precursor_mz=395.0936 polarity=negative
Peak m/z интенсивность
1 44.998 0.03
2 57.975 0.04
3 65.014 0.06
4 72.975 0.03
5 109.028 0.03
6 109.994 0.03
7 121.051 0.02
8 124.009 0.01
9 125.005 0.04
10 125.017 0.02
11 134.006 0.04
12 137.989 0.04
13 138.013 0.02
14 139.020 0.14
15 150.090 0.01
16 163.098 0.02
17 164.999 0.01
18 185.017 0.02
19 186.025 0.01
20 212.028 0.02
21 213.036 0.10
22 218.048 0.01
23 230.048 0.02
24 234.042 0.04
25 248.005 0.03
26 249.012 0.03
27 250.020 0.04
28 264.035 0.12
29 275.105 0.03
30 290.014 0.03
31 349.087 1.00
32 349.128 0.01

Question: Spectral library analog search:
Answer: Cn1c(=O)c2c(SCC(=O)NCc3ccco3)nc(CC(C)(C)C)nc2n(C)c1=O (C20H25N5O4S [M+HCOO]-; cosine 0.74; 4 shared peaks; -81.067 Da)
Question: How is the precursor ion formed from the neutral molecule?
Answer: [M+HCOO]-
Question: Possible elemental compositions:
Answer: C12H9F3N10 (-2.8 ppm), C16H19ClN4OS (-4.0 ppm), C13H20Cl2F4N2 (+4.1 ppm), C10H17F3N2O8 (+4.8 ppm); 58 CHNOPSFCl formulas within 5 ppm
Question: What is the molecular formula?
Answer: C16H19ClN4OS
Question: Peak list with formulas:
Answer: 349.087 C16H18ClN4OS-; 250.020 C11H9ClN3S-; 57.975 CNS-
Question: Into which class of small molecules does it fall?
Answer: Organosulfur compounds > Thioethers > Aryl thioethers
Question: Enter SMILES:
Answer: CCCNC(=O)CSc1cc(NCc2ccc(Cl)cc2)ncn1
Question: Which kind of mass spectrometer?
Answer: Orbitrap ID-X
Question: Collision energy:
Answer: merged NCE 15/20/60
